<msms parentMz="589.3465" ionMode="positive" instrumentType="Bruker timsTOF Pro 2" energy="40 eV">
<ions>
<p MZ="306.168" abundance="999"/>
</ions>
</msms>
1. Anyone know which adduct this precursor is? [2M+Na]+
2. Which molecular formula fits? C15H25NO4
3. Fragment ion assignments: 306.168 C15H25NNaO4+
